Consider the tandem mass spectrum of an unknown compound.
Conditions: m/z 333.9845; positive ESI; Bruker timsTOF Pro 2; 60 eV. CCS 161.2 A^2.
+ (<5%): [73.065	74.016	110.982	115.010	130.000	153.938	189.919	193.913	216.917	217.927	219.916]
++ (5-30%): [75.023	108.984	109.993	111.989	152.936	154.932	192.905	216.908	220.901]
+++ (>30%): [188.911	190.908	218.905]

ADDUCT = [M+H]+
FORMULA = C12H13BrClNO3
SMILES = COC(=O)C(C)(C)NC(=O)c1cc(Br)ccc1Cl
